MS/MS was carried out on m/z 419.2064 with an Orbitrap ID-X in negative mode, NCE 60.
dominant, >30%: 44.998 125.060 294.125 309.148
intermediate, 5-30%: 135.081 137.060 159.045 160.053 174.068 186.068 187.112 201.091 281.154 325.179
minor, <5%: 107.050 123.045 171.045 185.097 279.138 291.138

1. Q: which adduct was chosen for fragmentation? [M+HCOO]-
2. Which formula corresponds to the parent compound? C22H30O5
3. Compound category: Lipids and lipid-like molecules > Steroids and steroid derivatives > Hydroxysteroids
4. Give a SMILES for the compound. CC1CC2C(C(O)CC3(C)C2CCC3(O)C(=O)CO)C2(C)C=CC(=O)C=C12
5. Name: methylprednisolone
